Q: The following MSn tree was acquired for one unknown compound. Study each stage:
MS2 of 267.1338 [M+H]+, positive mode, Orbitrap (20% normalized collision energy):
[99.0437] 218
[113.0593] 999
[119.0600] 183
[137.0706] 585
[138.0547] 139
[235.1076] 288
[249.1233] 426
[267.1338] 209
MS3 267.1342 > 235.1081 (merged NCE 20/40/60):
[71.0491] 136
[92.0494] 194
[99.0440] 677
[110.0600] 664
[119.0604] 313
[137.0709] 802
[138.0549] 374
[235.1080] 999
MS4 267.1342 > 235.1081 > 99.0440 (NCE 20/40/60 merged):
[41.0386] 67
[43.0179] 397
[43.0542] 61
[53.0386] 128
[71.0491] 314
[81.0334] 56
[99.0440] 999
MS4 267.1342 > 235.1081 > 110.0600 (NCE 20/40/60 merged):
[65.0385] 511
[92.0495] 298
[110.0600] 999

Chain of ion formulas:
C13H19N2O4+ -(CH4O)-> C12H15N2O3+ -(C7H8N2O)-> C5H7O2+
C13H19N2O4+ -(CH4O)-> C12H15N2O3+ -(C6H7NO2)-> C6H8NO+
formula	C13H18N2O4
smiles	COCC(C)(CC(=O)O)NC(=O)c1cccc(C)n1
